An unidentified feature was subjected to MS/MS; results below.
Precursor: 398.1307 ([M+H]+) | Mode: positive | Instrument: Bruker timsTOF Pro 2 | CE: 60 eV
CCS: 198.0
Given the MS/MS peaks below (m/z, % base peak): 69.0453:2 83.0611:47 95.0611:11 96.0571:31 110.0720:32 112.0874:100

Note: [M+H]+ assumed; M = 398.1307 - 1.0073 = 397.1234 Da.
Taking C18H24ClN3O3S from the 152 candidates at 10 ppm (+1.8 ppm error, RDBE 8).
Annotated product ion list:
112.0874 C5H10N3+, loss of C13H15ClO3S
110.0720 C5H8N3+, loss of C13H17ClO3S
96.0571 C4H6N3+, loss of C14H19ClO3S
95.0611 C5H7N2+, loss of C13H18ClNO3S
83.0611 C4H7N2+, loss of C14H18ClNO3S
Substructure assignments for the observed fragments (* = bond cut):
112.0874 *NCc1cncn1C
110.0720 *NCc1cncn1C
96.0571 *NCc1cncn1*
95.0611 *Cc1cncn1C
Solution: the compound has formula C18H24ClN3O3S and SMILES Cn1cncc1CNS(=O)(=O)c1cc(Cl)ccc1OCC1CCCCC1.
